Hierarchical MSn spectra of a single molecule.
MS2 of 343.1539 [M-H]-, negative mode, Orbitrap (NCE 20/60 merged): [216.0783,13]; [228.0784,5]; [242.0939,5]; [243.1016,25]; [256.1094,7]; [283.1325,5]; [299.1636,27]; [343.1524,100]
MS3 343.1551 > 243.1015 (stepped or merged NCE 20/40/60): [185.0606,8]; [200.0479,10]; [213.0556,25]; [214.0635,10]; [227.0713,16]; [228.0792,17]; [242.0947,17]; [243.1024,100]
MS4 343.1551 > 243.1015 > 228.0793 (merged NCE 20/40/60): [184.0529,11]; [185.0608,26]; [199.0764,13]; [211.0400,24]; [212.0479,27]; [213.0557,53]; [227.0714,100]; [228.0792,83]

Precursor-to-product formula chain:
C20H23O5- -(C5H8O2)-> C15H15O3- -(CH3)-> C14H12O3-
formula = C20H24O5
smiles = CC(C)c1cc2c(c(O)c1O)C13CCCC(C)(C)C1C(OC3=O)C2=O
name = Galdosol
